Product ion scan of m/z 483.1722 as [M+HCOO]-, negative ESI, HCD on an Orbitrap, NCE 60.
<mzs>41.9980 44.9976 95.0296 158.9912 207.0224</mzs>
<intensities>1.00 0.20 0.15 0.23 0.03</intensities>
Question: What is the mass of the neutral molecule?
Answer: 438.1737
Question: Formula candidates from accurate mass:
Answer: C20H27FN4O4S (+0.7 ppm), C13H27FN10O2S2 (-0.9 ppm), C19H25F2N6O2P (-1.1 ppm), C30H27ClO (-2.4 ppm), C21H28FN2O5P (+4.6 ppm); 103 CHNOPSFCl formulas within 5 ppm
Question: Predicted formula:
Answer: C20H27FN4O4S
Question: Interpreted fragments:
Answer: 95.0296 C6H4F-, 41.9980 CNO-
Question: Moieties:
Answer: amide, sulfone, tertiary amine, benzene ring, piperidine, aryl fluoride
Question: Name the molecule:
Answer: 3-[2-(4-FLUOROBENZENESULFONYL)ETHYL]-N-[3-(3-METHYLPIPERIDIN-1-YL)PROPYL]-1,2,4-OXADIAZOLE-5-CARBOXAMIDE
Question: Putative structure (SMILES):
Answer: CC1CCCN(CCCNC(=O)c2nc(CCS(=O)(=O)c3ccc(F)cc3)no2)C1
